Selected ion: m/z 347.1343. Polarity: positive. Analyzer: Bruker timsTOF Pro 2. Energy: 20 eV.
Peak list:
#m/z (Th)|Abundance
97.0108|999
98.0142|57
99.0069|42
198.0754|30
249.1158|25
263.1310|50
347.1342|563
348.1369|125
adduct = [M+H]+
neutral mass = 346.1264
precursor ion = C17H20FN4OS+
fragments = 263.1310 C13H16FN4O+; 198.0754 C10H13FNS+; 97.0108 C5H5S+
formula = C17H19FN4OS
rdbe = 10
groups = amide, tertiary amine, nitrile, pyrrolidine, thiophene
smiles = CN(CC1CC(F)CN1Cc1cccs1)C(=O)c1c[nH]c(C#N)c1
